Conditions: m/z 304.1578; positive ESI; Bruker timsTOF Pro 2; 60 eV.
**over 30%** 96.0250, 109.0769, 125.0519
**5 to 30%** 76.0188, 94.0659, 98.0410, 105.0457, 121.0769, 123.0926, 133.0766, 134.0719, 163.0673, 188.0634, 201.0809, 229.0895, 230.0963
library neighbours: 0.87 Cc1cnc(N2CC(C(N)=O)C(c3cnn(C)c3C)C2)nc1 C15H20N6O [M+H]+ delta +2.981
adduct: [M+H]+
formula: C15H18FN5O
fragments: 229.0895 C12H10FN4+, 188.0634 C10H7FN3+, 163.0673 C9H8FN2+, 125.0519 C6H6FN2+, 98.0410 C5H5FN+, 96.0250 C5H3FN+
rdbe: 9
smiles: Cc1c(C2CN(c3ccc(F)cn3)CC2C(N)=O)cnn1C
